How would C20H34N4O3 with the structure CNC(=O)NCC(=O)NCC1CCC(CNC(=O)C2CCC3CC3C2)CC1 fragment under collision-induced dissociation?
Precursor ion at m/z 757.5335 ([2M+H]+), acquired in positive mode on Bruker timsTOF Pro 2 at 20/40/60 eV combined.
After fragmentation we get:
MAJOR:
322.250 [C18H32N3O2+], 379.271 [C20H35N4O3+]
MODERATE:
143.155 [C8H19N2+], 200.176 [C10H22N3O+], 265.228 [C16H29N2O+]
MINOR:
95.086 [C7H11+], 115.051 [C4H7N2O2+], 126.128 [C8H16N+], 183.150 [C10H19N2O+], 226.155 [C11H20N3O2+], 348.229 [C19H30N3O3+]
CCS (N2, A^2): 271.9
